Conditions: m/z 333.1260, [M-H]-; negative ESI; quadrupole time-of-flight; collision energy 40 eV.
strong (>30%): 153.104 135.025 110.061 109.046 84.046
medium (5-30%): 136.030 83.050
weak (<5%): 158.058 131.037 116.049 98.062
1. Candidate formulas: C17H19FN2O4 (+1.2 ppm), C11H21F3N2O6 (-5.7 ppm), C12H25F2O6P (-7.2 ppm); 64 CHNOPSFCl formulas within 10 ppm
2. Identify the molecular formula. C17H19FN2O4
3. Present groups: carboxylic acid; amide; benzene ring; piperazine; aryl fluoride
4. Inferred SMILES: O=C(Cc1ccccc1F)N1CCN(C(=O)C2(C(=O)O)CC2)CC1
